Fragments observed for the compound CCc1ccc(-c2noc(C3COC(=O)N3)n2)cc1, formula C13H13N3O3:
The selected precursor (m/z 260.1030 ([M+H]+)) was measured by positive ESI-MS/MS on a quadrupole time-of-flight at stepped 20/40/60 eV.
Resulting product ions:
Big peaks, 30-100%: 260.1028 [C13H14N3O3+] 173.0712 [C10H9N2O+] 147.0922 [C9H11N2+]
Mid-size peaks, 5-30%: 242.0927 [C13H12N3O2+] 216.1133 [C12H14N3O+] 120.0812 119.0602 [C7H7N2+] 105.0700 [C8H9+] 103.0546 [C8H7+] 91.0547 [C7H7+] 79.0542 [C6H7+] 77.0385 [C6H5+]
Ion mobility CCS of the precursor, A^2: 159.8
